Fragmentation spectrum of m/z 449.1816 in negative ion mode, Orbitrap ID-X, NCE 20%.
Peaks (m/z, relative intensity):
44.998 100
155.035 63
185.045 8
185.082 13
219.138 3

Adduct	[M+HCOO]-
Formula	C22H28O7
Smiles	COC(=O)C=CC=CC(=O)OC1C=C2COC(=O)C2(O)C2(C)CCCC(C)(C)C12
